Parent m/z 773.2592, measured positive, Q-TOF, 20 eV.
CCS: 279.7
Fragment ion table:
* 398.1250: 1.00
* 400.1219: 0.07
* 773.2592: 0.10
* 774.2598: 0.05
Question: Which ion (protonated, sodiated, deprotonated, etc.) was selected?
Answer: [2M+Na]+
Question: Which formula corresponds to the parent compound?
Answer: C19H22ClN3O3
